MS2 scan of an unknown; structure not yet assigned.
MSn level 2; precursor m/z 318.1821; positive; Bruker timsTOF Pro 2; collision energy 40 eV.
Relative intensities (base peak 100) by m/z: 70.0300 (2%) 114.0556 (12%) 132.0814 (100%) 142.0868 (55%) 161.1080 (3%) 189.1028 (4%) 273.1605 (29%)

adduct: [M+H]+
formula: C17H23N3O3
groups: amide; tertiary amine; benzene ring; morpholine
smiles: NC(=O)C1c2ccccc2CCN1CCC(=O)N1CCOCC1
name: 2-[3-(morpholin-4-yl)-3-oxopropyl]-1,2,3,4-tetrahydroisoquinoline-1-carboxamide
